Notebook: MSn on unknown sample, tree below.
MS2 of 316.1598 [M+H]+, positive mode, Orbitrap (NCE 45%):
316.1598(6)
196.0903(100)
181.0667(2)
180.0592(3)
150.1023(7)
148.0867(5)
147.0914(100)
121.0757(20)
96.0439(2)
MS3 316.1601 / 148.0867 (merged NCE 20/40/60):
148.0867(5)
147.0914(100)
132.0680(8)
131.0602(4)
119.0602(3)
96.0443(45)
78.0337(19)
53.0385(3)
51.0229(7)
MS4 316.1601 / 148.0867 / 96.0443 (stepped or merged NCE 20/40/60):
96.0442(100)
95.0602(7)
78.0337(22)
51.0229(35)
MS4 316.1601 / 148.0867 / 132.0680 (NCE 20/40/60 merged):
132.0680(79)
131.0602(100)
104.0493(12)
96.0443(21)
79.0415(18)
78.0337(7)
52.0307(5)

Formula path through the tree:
C16H22N5S+, minus C8H12N2S gives C8H10N3+, minus H2N gives C8H8N2+
Q: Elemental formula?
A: C16H21N5S
Q: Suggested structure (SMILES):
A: CSc1nc(C)c(C)c(N2CCN(c3ccccn3)CC2)n1
Q: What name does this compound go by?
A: 4,5-dimethyl-2-(methylsulfanyl)-6-[4-(pyridin-2-yl)piperazin-1-yl]pyrimidine
